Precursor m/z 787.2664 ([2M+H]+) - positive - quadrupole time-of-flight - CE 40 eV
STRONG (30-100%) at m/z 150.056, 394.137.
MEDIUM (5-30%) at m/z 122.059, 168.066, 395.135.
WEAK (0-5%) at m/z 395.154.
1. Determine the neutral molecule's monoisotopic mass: 393.1300
2. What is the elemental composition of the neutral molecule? C19H18F3N3O3
3. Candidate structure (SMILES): COc1cc(C)cnc1C(=O)N1CCNC(=O)C1c1ccc(C(F)(F)F)cc1
